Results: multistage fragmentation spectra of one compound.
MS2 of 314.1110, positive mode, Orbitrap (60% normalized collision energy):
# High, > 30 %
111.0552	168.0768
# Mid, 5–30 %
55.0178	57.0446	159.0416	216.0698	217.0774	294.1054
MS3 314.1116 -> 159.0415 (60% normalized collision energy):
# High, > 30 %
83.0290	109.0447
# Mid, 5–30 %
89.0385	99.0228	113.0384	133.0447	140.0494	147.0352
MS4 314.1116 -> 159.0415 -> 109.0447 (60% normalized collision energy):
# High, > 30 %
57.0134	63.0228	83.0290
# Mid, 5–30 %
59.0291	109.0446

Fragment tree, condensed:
C14H15F3N3O2+ -(C6H9N3O2)-> C8H6F3+ -(CF2)-> C7H6F+
Adduct	[M+H]+
Formula	C14H14F3N3O2
Smiles	Cn1c(NCc2cccc(C(F)(F)F)c2)cc(=O)n(C)c1=O
